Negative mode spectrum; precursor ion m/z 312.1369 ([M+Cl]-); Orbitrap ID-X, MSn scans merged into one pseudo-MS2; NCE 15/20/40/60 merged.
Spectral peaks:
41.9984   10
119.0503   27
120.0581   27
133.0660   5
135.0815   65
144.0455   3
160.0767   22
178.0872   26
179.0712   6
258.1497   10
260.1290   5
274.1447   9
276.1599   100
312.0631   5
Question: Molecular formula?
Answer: C16H23NO3
Question: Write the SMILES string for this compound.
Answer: CC(C)c1ccc(C(=O)NC2CCCCC2O)c(O)c1
